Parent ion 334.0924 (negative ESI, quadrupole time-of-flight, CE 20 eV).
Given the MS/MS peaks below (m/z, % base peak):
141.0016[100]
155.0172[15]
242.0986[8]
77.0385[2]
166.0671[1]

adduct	[M-H]-
formula	C17H18FNO3S
name	N-[2-(benzenesulfonyl)ethyl]-3-(3-fluorophenyl)propanamide
smiles	O=C(CCc1cccc(F)c1)NCCS(=O)(=O)c1ccccc1
